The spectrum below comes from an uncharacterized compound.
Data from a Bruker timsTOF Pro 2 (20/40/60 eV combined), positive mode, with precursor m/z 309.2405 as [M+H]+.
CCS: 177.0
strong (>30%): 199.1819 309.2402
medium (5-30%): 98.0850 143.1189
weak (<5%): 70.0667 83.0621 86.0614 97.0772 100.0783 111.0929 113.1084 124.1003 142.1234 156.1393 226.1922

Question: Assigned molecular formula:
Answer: C15H28N6O
Question: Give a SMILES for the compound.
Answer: CC(C)(C)C(O)CN1CCN(Cc2nnnn2C2CC2)CC1
